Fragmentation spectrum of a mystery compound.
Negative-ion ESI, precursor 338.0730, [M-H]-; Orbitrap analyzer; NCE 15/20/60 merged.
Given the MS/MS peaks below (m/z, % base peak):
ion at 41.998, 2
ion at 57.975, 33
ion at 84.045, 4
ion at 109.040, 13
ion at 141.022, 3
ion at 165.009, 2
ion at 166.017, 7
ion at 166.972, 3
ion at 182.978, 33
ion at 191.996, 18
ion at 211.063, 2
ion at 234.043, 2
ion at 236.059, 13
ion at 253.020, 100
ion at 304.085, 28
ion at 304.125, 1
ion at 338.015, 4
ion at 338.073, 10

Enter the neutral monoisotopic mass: 339.0808
Calculated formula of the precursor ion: C15H17ClN3O2S-
Can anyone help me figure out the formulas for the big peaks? 253.020 C11H10ClN2OS-; 182.978 C7H4ClN2S-; 141.022 C6H6ClN2-; 84.045 C4H6NO-; 57.975 CNS-
Deduce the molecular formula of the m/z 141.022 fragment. C6H6ClN2-
If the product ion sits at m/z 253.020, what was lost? C4H7NO
Indicative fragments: 41.998 = cyanate
What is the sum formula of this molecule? C15H18ClN3O2S
Sum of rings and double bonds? 8
Which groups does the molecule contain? amide; aniline nitrogen; benzene ring; aryl chloride
Identify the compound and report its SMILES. CCCC(=O)Nc1ccc(Cl)c(NC(=S)NC(=O)C2CC2)c1
State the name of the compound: N-{[5-(butanoylamino)-2-chlorophenyl]carbamothioyl}cyclopropanecarboxamide
